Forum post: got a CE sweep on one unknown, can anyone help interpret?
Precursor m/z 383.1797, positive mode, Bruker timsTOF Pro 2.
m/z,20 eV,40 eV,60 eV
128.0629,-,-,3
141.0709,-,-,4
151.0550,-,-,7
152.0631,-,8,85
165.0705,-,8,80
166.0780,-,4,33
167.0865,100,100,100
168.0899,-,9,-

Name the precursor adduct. [M+H]+. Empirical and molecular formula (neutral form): C22H26N2O2S. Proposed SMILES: c1cccc(C(SCC(=O)NCCC(=O)N2CCCC2)c2ccccc2)c1.
